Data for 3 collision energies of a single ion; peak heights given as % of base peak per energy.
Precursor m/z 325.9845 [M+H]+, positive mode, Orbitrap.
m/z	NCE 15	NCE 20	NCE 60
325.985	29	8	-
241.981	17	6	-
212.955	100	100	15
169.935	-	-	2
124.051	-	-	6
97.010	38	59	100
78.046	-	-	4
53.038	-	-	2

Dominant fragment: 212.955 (C8H6BrO2+) at low energy, 97.010 (C5H5S+) at high energy.
- Formula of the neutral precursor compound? C13H12BrNO2S
- Putative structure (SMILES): N(Cc1ccsc1)C(=O)c1cc(OC)ccc1Br
